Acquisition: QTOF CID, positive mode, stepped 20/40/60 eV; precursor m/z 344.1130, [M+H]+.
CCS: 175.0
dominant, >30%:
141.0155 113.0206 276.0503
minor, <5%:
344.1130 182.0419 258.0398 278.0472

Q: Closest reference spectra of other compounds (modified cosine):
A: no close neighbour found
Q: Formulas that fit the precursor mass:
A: C9H19F2N7OS2 (-1.0 ppm), C16H19F2NO3S (+1.0 ppm), C13H18ClF4N3O (-5.0 ppm); 72 CHNOPSFCl formulas within 10 ppm
Q: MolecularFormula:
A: C16H19F2NO3S
Q: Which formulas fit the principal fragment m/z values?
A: 276.0503 C11H12F2NO3S+; 141.0155 C7H3F2O+; 113.0206 C6H3F2+
Q: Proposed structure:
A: O=C(c1cc(F)cc(F)c1)N(C1CCCC1)C1CCS(=O)(=O)C1
